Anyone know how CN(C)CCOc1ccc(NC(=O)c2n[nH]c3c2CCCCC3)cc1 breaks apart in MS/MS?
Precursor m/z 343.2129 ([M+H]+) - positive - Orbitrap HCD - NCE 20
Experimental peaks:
s [>30%]	343.2131
m [5-30%]	181.1333 72.0804 181.0969
w [<5%]	163.0865
